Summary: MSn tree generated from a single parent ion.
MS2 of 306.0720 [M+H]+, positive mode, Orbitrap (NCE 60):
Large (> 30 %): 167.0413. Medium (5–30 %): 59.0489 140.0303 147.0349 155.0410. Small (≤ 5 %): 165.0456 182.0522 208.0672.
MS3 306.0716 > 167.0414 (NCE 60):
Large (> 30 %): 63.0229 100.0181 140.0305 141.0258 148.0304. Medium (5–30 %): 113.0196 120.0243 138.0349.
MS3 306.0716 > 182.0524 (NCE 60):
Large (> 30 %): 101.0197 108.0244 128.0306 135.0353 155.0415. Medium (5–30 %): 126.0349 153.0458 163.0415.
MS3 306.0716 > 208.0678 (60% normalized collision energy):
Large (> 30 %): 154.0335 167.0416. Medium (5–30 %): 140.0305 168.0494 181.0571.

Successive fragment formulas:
C11H14F2N3O3S+ -(C3H9NO3S)-> C8H5F2N2+
C11H14F2N3O3S+ -(C3H8O3S)-> C8H6F2N3+
Empirical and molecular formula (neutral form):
C11H13F2N3O3S
What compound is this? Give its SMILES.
COCCS(=O)(=O)NCc1nc2c(F)c(F)ccc2[nH]1
Compound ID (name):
N-[(4,5-difluoro-1H-1,3-benzodiazol-2-yl)methyl]-2-methoxyethane-1-sulfonamide
